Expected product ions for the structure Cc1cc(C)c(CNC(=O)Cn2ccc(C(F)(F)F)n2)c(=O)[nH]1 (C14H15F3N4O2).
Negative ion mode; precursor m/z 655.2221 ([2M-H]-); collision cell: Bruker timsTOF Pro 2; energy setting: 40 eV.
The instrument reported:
abundant (above 30% of base peak): [192.038 [C6H5F3N3O-]]
less abundant (5-30%): [204.036]
low abundance (below 5%): [204.039 [C7H5F3N3O-]]
